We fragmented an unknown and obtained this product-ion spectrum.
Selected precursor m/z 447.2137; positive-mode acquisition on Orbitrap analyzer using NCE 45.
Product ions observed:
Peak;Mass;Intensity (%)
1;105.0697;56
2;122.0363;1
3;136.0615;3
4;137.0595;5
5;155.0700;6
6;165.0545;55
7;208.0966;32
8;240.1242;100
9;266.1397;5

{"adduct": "[M+H]+", "neutral_mass": "446.2066", "precursor_ion": "C24H27N6O3+", "formula": "C24H26N6O3", "rdbe": "15", "groups": "amide, methoxy, benzene ring, pyrazole, pyrimidine", "smiles": "c1ccccc1CCNc1ncnc2c1cnn2CCNC(=O)c1cc(OC)cc(OC)c1"}
